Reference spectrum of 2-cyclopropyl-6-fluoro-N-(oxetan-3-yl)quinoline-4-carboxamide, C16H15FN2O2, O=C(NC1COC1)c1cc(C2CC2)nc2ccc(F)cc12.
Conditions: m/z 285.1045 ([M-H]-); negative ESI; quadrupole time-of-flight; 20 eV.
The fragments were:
strong (>30%): 186.072 [C12H9FN-] 255.094 [C15H12FN2O-]
medium (5-30%): 285.104 [C16H14FN2O2-] 166.066 [C12H8N-]
Ion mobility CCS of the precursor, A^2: 170.2
